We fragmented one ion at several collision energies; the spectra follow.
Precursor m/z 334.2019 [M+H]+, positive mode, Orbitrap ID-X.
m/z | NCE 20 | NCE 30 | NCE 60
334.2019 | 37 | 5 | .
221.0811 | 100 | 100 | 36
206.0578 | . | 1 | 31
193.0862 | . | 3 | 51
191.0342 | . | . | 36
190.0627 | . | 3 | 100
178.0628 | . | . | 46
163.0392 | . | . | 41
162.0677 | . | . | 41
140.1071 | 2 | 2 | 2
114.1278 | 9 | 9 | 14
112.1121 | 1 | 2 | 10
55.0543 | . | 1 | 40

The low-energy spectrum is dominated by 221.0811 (C12H13O4+), the high-energy spectrum by 190.0627 (C11H10O3+).
{"fragments": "221.0811 C12H13O4+; 206.0578 C11H10O4+; 193.0862 C11H13O3+; 190.0627 C11H10O3+; 178.0628 C10H10O3+; 163.0392 C9H7O3+; 162.0677 C10H10O2+; 114.1278 C7H16N+", "formula": "C19H27NO4", "class": "Phenylpropanoids and polyketides / Cinnamic acids and derivatives", "smiles": "O(C)c1cc(C=CC(=O)N2CCCCCCC2)cc(OC)c1OC", "name": "Cinoctramide"}
